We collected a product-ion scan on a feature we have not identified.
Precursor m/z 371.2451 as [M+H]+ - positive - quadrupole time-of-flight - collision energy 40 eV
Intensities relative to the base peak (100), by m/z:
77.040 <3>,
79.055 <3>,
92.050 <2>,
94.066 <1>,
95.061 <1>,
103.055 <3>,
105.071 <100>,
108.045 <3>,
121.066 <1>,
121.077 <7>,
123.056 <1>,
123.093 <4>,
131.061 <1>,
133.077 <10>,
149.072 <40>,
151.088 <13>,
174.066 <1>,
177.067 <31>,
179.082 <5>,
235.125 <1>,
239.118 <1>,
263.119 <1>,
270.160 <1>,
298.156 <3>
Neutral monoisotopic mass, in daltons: 370.2369
Which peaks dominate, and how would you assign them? 179.082 C9H11N2O2+; 177.067 C9H9N2O2+; 151.088 C8H11N2O+; 149.072 C8H9N2O+; 133.077 C8H9N2+; 123.093 C7H11N2+; 121.077 C7H9N2+; 105.071 C8H9+
Diagnostic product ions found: 77.040 = phenyl
What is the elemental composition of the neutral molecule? C21H30N4O2
What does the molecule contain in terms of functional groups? amide, tertiary amine, benzene ring, pyrazole
Structure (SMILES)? CC(C)N(C)Cc1cccc(CNC(=O)c2cn(C)nc2C2CCOC2)c1
